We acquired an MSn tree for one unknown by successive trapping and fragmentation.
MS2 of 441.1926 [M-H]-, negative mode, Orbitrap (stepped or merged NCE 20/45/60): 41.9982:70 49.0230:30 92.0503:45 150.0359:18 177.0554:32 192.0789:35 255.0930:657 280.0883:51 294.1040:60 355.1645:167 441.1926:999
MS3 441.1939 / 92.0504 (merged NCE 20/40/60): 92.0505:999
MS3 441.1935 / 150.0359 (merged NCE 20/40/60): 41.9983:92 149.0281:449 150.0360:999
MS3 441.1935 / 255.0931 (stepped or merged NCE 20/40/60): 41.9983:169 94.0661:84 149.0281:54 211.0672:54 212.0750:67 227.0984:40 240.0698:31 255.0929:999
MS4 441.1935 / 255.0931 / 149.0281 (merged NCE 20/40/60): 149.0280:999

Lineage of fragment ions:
C23H26FN4O4-, minus C17H20FN3O4 gives C6H6N-
Question: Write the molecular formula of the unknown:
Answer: C23H27FN4O4
Question: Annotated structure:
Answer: Cc1[nH]c(C=C2C(=O)Nc3ccc(F)cc32)c(C)c1C(=O)NCC(O)CN1CCOCC1
